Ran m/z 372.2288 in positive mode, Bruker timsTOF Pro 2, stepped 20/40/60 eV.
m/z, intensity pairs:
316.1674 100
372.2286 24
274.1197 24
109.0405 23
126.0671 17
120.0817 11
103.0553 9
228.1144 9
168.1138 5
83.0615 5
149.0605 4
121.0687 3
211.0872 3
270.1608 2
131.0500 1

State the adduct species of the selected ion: [M+H]+
Top-ranked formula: C21H29N3O3
Fragment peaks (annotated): 316.1674 C17H22N3O3+, 274.1197 C14H16N3O3+, 228.1144 C13H14N3O+, 168.1138 C8H14N3O+, 126.0671 C5H8N3O+, 120.0817 C8H10N+, 109.0405 C5H5N2O+, 103.0553 C8H7+
Functional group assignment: ester, amide, benzene ring, pyrazole
State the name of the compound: tert-butyl 2-{[3-methyl-1-(propan-2-yl)-1H-pyrazol-4-yl]formamido}-2-phenylpropanoate
Q: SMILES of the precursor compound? Cc1nn(C(C)C)cc1C(=O)NC(C)(C(=O)OC(C)(C)C)c1ccccc1
